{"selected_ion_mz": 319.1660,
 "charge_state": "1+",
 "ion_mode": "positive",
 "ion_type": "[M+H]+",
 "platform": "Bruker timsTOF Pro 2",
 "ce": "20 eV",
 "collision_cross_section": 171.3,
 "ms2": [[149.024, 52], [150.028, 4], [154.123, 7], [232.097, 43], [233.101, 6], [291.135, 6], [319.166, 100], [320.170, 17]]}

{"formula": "C17H22N2O4", "rdbe": "8", "groups": "amide, tertiary amine, benzene ring, morpholine, pyrrolidine", "smiles": "c1(C(=O)N2CCC(N3CCOCC3)C2C)cccc2c1OCO2"}
